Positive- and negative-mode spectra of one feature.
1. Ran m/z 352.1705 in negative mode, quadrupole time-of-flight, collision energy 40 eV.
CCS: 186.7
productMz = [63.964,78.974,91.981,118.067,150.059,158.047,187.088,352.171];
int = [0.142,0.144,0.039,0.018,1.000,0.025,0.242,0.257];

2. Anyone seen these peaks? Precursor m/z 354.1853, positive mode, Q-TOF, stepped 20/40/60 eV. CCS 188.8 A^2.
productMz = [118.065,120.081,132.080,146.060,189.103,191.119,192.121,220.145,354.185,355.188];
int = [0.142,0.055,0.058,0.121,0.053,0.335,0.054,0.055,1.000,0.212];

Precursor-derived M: 353.1778 from 352.1705 as [M-H]-, 353.1780 from 354.1853 as [M+H]+.
1. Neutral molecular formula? C17H27N3O3S
2. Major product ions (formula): from the [M-H]- precursor, 187.088 C11H11N2O-; 150.059 C5H12NO2S-; 91.981 CH2NO2S-; 78.974 HNO2S-; 63.964 O2S-
3. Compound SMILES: S(=O)(=O)(CC(C)(C)C)NCC1CC(=O)N(CC)C1c1cccnc1
